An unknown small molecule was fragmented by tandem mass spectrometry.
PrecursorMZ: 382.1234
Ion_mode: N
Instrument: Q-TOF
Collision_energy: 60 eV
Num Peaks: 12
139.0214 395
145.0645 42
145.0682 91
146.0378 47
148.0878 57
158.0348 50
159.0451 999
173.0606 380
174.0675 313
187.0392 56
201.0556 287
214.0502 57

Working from [M-H]-: M = 382.1234 + 1.0073 = 383.1307 Da.
Taking C20H21N3O3S from the 112 candidates at 10 ppm (+0.8 ppm error, RDBE 12).
Fragment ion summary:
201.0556 C12H9O3-, loss of C8H11N3S
187.0392 C11H7O3-, loss of C9H13N3S
173.0606 C11H9O2-, loss of C9H11N3OS
159.0451 C10H7O2-, loss of C10H13N3OS
148.0878 C8H10N3-, loss of C12H10O3S
145.0645 C10H9O-, loss of C10H11N3O2S
Likely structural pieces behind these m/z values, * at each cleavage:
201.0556 *Cc1cc(=O)oc2cc(O)c(CC)cc12
187.0392 *c1cc(=O)oc2cc(O)c(CC)cc12
173.0606 *c1cc2oc(=O)cc(*)c2cc1CC
148.0878 *c1nnc(C2CC2)n1CC=C
Annotation: C=CCn1c(SCc2cc(=O)oc3cc(O)c(CC)cc23)nnc1C1CC1, C20H21N3O3S
